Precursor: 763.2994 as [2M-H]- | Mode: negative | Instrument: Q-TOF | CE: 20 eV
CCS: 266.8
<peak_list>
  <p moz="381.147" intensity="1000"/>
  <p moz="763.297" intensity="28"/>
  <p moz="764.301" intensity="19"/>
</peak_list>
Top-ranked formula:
C21H22N2O5
Which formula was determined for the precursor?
C42H43N4O10-
Can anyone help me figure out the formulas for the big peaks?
381.147 C21H21N2O5-
Total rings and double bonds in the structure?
12
